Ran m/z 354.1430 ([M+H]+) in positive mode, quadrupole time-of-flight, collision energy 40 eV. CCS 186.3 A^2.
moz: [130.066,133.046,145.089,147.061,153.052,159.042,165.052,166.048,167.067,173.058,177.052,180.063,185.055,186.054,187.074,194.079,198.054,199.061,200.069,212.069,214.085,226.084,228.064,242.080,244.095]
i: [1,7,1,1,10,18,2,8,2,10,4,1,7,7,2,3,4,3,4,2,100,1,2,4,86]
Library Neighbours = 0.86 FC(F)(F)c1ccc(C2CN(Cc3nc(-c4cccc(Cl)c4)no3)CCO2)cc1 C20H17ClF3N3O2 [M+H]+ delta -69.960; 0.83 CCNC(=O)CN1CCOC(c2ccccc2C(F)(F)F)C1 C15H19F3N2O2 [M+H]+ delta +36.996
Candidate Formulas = C10H18F3N9S (-0.2 ppm), C17H18F3N3O2 (+1.7 ppm), C12H19N9O2S (-7.1 ppm); 70 CHNOPSFCl formulas within 10 ppm
Formula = C17H18F3N3O2
Fragments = 244.095 C12H13F3NO+, 214.085 C11H11F3N+, 159.042 C8H6F3+
Smiles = c1c(C2CN(Cc3noc(C4CC4)n3)CCO2)cccc1C(F)(F)F
